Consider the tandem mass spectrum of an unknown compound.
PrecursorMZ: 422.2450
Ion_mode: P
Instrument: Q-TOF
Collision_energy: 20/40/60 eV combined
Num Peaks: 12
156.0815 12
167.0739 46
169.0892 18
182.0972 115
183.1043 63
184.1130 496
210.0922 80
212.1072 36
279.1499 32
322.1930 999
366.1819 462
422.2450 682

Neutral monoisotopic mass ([M+H]+): 422.2450 - 1.0073 = 421.2377 Da
At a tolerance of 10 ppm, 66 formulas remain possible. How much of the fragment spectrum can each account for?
C23H36NO4P -1.1 ppm, 97%
C18H31N9OS +1.2 ppm, 99%
C16H33FN7O3P +2.5 ppm, 98%
C25H31N3O3 +2.8 ppm, 100%
C19H32N7O2P +5.3 ppm, 99%
C25H31N3O3 is favoured by the fragmentation data (+2.8 ppm; RDBE 12).
Diagnostic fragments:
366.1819 C21H24N3O3+, loss of butene (C4H8)
322.1930 C20H24N3O+, loss of a Boc group, as isobutene + CO2 (C5H8O2)
279.1499 C18H19N2O+, loss of C7H13NO2
212.1072 C14H14NO+, loss of C11H18N2O2
210.0922 C14H12NO+, loss of C11H20N2O2
184.1130 C13H14N+, loss of C12H18N2O3
183.1043 C13H13N+, loss of C12H19N2O3
182.0972 C13H12N+, loss of C12H20N2O3
167.0739 C12H9N+, loss of C13H23N2O3
Taken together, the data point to Cc1ccc2nc(C3CC3)cc(C(=O)N3CC4CN(C(=O)OC(C)(C)C)CC4C3)c2c1 (C25H31N3O3).
